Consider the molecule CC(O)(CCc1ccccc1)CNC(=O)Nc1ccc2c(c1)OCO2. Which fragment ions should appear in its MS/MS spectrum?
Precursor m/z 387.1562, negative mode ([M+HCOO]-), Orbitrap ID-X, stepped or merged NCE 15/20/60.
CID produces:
204.1019:100 341.1501:69 41.9980:33 44.9977:22 136.0397:7 108.0448:3 95.0132:2
